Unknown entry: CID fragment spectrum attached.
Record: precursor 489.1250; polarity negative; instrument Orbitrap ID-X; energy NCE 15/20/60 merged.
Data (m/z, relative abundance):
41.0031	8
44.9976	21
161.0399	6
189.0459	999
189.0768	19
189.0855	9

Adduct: [M+HCOO]-
Formula: C21H21FN4O4S
Groups: amide; sulfonamide; benzene ring; aryl fluoride
Smiles: CN(C)S(=O)(=O)c1ccc(C(=O)NCCOc2ccc(-c3ccc(F)cc3)nn2)cc1
